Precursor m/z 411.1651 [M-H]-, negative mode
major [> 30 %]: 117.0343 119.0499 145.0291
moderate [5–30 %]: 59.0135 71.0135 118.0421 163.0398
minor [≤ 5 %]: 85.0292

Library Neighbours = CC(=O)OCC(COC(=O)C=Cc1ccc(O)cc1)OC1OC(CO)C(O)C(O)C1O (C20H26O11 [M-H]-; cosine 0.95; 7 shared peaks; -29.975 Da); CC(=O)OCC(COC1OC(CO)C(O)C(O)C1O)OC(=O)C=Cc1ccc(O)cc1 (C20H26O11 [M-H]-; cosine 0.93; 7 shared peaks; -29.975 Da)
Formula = C20H28O9
Fragments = 145.0291 C9H5O2-, 119.0499 C8H7O-, 117.0343 C8H5O-
Np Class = Shikimates and Phenylpropanoids > Phenylpropanoids (C6-C3)
Smiles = C(C)(CC(C)OC1OC(CO)C(O)C(O)C1O)OC(=O)C=Cc1ccc(O)cc1
Reported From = Vaccinium myrtillus
Instrument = Orbitrap ID-X
Collision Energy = 60% (normalized)
